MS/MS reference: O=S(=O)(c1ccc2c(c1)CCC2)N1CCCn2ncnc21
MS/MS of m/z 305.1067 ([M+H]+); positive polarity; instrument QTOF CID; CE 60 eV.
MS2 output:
```text
70.0403 ... 10 = C2H4N3+
82.0403 ... 8 = C3H4N3+
84.0560 ... 6 = C3H6N3+
96.0561 ... 11 = C4H6N3+
97.0636 ... 6
109.0512 ... 9 = C4H5N4+
115.0545 ... 7 = C9H7+
123.0670 ... 100 = C5H7N4+
```
